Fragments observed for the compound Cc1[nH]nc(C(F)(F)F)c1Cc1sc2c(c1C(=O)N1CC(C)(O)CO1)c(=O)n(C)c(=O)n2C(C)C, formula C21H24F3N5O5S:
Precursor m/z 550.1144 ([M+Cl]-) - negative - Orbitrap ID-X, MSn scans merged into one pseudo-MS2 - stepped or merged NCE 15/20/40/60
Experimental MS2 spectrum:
79.957 31
81.953 4
137.028 11
149.033 18
181.007 2
200.971 12
202.967 4
223.054 3
273.044 5
302.027 6
312.019 2
339.014 2
341.031 4
342.039 6
514.136 100
550.110 3
